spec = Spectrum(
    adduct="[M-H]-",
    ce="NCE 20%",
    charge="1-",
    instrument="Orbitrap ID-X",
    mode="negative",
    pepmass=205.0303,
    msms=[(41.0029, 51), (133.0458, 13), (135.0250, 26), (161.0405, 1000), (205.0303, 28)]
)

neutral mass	206.0379
formula	C11H7FO3
fragments	161.0405 C10H6FO-
neutral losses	CO2 (carbon dioxide) to 161.0405
smiles	O=C(O)c1occc1-c1ccc(F)cc1
name	3-(4-fluorophenyl)furan-2-carboxylic acid
